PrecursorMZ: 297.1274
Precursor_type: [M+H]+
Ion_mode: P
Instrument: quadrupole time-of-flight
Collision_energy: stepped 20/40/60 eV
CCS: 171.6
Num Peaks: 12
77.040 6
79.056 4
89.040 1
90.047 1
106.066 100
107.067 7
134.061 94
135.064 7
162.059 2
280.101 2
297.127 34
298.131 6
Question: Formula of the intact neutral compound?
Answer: C14H20N2O3S
Question: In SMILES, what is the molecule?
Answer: CC1CCS(=O)(=O)CCN1Cc1ccc(C(N)=O)cc1
